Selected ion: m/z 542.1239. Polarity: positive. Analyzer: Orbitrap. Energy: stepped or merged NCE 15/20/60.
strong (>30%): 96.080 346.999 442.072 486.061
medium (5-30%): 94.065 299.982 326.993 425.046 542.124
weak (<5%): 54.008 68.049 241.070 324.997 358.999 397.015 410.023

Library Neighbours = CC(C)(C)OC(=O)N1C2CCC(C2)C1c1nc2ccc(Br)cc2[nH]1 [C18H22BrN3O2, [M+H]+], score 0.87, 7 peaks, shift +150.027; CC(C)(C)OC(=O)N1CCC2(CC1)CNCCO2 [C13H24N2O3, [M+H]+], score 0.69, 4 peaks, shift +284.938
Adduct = [M+H]+
Formula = C27H26BrF2N3O2
Fragments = 442.072 C22H19BrF2N3+; 425.046 C22H16BrF2N2+; 346.999 C16H10BrF2N2+; 326.993 C16H9BrFN2+; 96.080 C6H10N+; 94.065 C6H8N+; 68.049 C4H6N+
Rdbe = 15
Smiles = c1(C2CC3(CC3)CN2C(=O)OC(C)(C)C)ncc(-c2ccc3c(c2)C(F)(F)c2cc(Br)ccc2-3)[nH]1
